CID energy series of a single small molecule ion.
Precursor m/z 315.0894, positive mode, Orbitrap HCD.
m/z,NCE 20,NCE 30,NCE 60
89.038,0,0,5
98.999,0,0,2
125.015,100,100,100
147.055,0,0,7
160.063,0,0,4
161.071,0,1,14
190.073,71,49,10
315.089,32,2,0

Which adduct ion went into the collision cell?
[M+H]+
Fragment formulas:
190.073 C10H10N2O2+; 161.071 C9H9N2O+; 125.015 C7H6Cl+
Provide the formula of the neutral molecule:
C17H15ClN2O2
Proposed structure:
COc1cc(N)c2nc(OCc3cccc(Cl)c3)ccc2c1
